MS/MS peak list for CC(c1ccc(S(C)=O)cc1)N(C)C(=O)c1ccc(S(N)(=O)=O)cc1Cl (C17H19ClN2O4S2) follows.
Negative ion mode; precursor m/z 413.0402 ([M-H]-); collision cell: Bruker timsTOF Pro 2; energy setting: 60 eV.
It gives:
77.9658 4 NO2S-
88.0188 4
89.0257 5
117.0455 2
125.0039 12
145.0408 7
147.0550 3
148.0756 2
166.0333 4
180.0490 3 C9H10NOS-
181.0133 9
188.9654 100
202.9820 3
244.9804 12 C8H6ClN2O3S-
251.0834 5
CCS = 187.5
